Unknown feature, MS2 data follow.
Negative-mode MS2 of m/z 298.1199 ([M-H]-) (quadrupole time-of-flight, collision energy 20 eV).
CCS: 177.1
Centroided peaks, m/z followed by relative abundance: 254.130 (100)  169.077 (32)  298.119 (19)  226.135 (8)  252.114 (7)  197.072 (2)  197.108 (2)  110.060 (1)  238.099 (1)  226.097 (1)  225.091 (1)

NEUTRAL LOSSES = CO2 (carbon dioxide) to 254.130; CH2O2 (formic acid (or H2O + CO)) to 252.114
FORMULA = C16H17N3O3
SMILES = Cc1nc(-c2ccccc2)ncc1C(=O)N(C)C(C)C(=O)O
